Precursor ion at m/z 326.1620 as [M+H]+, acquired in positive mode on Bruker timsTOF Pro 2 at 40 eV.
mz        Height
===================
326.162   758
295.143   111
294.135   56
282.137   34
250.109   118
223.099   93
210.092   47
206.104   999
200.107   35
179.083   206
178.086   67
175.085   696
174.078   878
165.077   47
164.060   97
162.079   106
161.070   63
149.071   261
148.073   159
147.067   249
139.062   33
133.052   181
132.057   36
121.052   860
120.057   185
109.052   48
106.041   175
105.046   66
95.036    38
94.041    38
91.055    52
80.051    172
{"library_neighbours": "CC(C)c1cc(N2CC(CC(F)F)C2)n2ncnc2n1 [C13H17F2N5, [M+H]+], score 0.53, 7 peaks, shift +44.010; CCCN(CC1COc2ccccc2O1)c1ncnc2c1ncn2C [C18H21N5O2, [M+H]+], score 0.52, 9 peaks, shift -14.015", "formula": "C17H19N5O2", "fragments": "206.104 C9H12N5O+; 174.078 C8H8N5+; 121.052 C5H5N4+", "diagnostic_ions": "91.055 = benzyl/tropylium", "smiles": "COCc1cc(N2CCOC(c3ccccc3)C2)n2ncnc2n1"}
